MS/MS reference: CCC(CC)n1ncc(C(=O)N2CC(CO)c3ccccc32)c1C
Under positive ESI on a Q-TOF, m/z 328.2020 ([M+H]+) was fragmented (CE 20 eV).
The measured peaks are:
328.203 100%
258.124 29%
179.119 87%
176.072 6%
132.082 3%
109.040 15%
